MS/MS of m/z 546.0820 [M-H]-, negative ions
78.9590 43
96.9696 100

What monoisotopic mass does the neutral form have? 547.0891. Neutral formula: C23H20F2N5O5PS. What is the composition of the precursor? C23H19F2N5O5PS-. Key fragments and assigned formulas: 96.9696 H2O4P-; 78.9590 O3P-. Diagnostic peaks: 96.9696 = dihydrogen phosphate, 78.9590 = metaphosphate. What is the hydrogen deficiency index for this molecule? 16. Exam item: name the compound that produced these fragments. Fosravuconazole. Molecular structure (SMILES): CC(c1nc(-c2ccc(C#N)cc2)cs1)C(Cn1cncn1)(OCOP(=O)(O)O)c1ccc(F)cc1F. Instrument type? Orbitrap ID-X. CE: NCE 20%.
